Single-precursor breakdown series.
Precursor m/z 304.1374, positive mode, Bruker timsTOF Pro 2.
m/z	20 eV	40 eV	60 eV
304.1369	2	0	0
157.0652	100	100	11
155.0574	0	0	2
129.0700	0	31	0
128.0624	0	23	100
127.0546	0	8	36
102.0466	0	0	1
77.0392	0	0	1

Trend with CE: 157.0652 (C11H9O+) dominant early, 128.0624 (C10H8+) dominant late.
Which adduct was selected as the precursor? [M+H]+. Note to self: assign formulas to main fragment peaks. 157.0652 C11H9O+; 129.0700 C10H9+; 128.0624 C10H8+; 127.0546 C10H7+. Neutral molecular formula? C17H21NO2S. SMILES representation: CC1CN(C(=O)c2ccc3c(c2)CCC=C3)CC(C)S1=O.
